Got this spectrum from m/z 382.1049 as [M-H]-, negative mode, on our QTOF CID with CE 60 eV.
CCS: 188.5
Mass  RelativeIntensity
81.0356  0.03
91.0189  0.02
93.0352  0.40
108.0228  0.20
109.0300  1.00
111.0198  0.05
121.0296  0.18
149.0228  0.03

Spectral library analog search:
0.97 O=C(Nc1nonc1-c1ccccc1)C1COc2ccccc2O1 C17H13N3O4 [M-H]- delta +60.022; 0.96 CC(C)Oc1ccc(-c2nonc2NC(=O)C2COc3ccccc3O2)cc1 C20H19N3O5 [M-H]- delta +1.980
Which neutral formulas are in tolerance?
C9H21ClF3N7O2S (+1.0 ppm), C19H17N3O6 (+1.2 ppm), C16H21ClF3NO4 (+2.8 ppm), C16H24ClF2NO3S (-3.1 ppm), C14H23FNO8P (-6.1 ppm); 134 CHNOPSFCl formulas within 10 ppm
Give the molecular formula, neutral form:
C19H17N3O6
Report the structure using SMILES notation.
COc1ccc(-c2nonc2NC(=O)C2COc3ccccc3O2)cc1OC
